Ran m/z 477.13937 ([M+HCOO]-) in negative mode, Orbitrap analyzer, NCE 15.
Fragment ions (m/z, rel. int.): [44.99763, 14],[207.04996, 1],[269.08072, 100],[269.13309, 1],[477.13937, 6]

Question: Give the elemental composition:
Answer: C22H24O9
Question: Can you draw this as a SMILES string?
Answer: c1cccc(C2CC(=O)c3c(OC)cc(OC4OC(CO)C(O)C(O)C4O)cc3O2)c1
Question: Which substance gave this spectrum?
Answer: 5-MethoxyPinocembroside
